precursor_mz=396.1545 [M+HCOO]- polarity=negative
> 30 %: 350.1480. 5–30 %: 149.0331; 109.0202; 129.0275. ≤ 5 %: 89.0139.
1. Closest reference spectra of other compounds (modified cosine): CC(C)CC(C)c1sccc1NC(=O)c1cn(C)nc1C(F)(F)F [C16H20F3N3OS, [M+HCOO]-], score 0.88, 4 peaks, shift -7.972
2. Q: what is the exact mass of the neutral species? 351.1558
3. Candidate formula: C18H20F3N3O
4. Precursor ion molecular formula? C19H21F3N3O3-
5. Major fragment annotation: 350.1480 C18H19F3N3O-; 149.0331 C5H4F3N2-; 129.0275 C5H3F2N2-; 109.0202 C5H2FN2-; 89.0139 C5HN2-
6. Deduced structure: O=C(NCC1(c2ccccc2)CCCC1)c1cnn(CC(F)(F)F)c1
7. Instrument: Bruker timsTOF Pro 2
8. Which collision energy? 20/40/60 eV combined
9. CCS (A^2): 189.8
